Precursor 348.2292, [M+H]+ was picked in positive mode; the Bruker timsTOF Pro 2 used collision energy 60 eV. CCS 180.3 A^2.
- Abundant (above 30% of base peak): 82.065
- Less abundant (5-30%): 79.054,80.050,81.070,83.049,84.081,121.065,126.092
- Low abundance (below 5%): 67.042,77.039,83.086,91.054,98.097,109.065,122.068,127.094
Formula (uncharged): C19H29N3O3. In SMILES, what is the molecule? COc1ccc(CCC(C)NC(=O)N2CCC(CC(N)=O)CC2)cc1.
